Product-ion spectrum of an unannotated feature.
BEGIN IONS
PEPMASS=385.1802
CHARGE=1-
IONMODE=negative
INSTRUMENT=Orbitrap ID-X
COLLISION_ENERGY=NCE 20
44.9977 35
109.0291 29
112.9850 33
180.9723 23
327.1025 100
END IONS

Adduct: [M+Cl]-
Formula: C21H26N4O
Smiles: O=C(NC1CCc2nc[nH]c2C1)NC1C2CCC1Cc1ccccc1C2
